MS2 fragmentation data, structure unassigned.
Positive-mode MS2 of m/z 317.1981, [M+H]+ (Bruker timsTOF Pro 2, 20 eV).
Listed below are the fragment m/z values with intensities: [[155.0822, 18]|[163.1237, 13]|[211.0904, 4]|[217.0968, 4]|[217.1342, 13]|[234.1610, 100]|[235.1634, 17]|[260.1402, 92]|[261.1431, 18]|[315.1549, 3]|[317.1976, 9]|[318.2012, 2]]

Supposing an [M+H]+ ion, M works out to 317.1981 - 1.0073 = 316.1908 Da.
Within 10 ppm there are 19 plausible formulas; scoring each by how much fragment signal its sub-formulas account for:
C15H29N2O3P -2.4 ppm, 79%
C8H26FN8O2P +2.5 ppm, 83%
C17H24N4O2 +2.8 ppm, 85%
C12H25ClN8 +5.5 ppm, 78%
C10H21FN10O +7.7 ppm, 78%
Tied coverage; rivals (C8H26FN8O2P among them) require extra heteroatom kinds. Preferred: C17H24N4O2, +2.8 ppm, RDBE 8.
Main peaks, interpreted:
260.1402 C14H18N3O2+, loss of C3H7N
234.1610 C13H20N3O+, loss of C4H5NO
217.1342 C13H17N2O+, loss of C4H8N2O
163.1237 C10H15N2+, loss of C7H10N2O2
155.0822 C7H11N2O2+, loss of C10H14N2
These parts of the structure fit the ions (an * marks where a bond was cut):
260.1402 *C(=O)NCCC(=O)N1CCN(c2ccccc2)CC1
234.1610 *NCCC(=O)N1CCN(c2ccccc2)CC1
217.1342 *CCC(=O)N1CCN(c2ccccc2)CC1
163.1237 *N1CCN(c2ccccc2)CC1
Final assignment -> 3-cyclopropyl-1-[3-oxo-3-(4-phenylpiperazin-1-yl)propyl]urea, C17H24N4O2, O=C(NCCC(=O)N1CCN(c2ccccc2)CC1)NC1CC1
